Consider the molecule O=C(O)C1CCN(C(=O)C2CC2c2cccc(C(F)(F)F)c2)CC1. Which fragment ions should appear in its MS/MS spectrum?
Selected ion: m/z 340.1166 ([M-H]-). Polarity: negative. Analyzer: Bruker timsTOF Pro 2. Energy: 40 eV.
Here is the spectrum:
+++ (>30%): [128.0712,145.0270,185.0585,212.0452,236.1073]
++ (5-30%): [96.0449,125.0398,145.0456,159.0422,198.0305,211.0374,232.0715,237.0524,256.1137,276.1189,340.1152]
CCS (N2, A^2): 195.0
